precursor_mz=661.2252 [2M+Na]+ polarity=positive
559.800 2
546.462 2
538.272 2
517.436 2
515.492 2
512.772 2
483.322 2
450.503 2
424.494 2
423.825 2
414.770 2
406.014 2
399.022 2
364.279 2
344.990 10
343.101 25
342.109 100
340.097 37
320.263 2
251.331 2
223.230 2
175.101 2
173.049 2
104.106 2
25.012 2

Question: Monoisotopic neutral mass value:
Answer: 319.1182
Question: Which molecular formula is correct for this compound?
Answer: C16H13N7O
Question: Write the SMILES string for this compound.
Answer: O=C(NCc1ccc(-n2cncn2)nc1)c1n[nH]c2ccccc12
Question: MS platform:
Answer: Bruker timsTOF Pro 2
Question: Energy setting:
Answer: 20/40/60 eV combined
Question: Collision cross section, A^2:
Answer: 288.2
